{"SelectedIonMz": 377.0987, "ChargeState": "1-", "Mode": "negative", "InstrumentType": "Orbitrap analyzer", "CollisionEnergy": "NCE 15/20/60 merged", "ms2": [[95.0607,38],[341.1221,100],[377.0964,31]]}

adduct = [M+Cl]-
formula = C18H16F2N4O
smiles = Cc1cc(C)n(-c2ccc(C(=O)NCc3cc(F)cc(F)c3)cn2)n1
name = N-[(3,5-DIFLUOROPHENYL)METHYL]-6-(3,5-DIMETHYL-1H-PYRAZOL-1-YL)PYRIDINE-3-CARBOXAMIDE
